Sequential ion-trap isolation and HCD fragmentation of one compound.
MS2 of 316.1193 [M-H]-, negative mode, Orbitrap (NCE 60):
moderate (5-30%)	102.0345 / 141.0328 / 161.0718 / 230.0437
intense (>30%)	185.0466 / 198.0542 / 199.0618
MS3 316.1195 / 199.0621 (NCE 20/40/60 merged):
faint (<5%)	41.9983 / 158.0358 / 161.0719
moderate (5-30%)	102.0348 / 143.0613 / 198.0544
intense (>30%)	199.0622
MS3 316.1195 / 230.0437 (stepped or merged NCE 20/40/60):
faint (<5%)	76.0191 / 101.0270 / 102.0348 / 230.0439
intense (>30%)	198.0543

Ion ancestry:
C18H14N5O-, minus C8H7N gives C10H7N4O-
{"formula": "C18H15N5O", "smiles": "O=C1NNc2nc(CN3Cc4ccccc4C3)nc3cccc1c23"}
